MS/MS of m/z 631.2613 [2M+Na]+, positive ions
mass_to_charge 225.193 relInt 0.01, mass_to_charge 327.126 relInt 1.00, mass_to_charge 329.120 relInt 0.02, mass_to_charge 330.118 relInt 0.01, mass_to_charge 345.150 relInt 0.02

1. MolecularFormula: C15H20N4OS
2. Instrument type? Bruker timsTOF Pro 2
3. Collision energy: 40 eV
4. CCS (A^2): 256.9
